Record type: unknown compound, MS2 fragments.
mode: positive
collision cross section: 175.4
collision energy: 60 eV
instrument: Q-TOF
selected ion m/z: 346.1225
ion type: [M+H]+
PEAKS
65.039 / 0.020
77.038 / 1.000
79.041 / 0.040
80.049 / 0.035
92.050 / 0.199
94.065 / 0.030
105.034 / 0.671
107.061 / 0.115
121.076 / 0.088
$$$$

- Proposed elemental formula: C17H19N3O3S
- Translate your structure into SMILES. c1ccccc1C(=O)N1CC(S(=O)(=O)N(C)Cc2cccnc2)C1
